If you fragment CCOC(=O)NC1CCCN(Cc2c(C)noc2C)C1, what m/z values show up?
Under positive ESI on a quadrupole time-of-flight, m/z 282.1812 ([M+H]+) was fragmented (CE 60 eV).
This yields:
111.0566 2 C5H7N2O+, 110.0607 51 C6H8NO+, 99.0921 3 C5H11N2+, 84.0816 99 C5H10N+, 82.0664 10 C5H8N+, 80.0501 2 C5H6N+, 68.0510 100 C4H6N+
Ion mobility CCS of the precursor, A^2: 170.8
